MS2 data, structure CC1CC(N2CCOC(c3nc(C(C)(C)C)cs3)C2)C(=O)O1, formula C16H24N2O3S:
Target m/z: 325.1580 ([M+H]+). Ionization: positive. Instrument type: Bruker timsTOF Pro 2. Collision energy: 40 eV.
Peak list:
#1 69.070  3
#2 96.081  4
#3 100.040  11
#4 142.087  6
#5 168.084  4
#6 170.082  100
#7 195.095  8
CCS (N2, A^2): 170.3
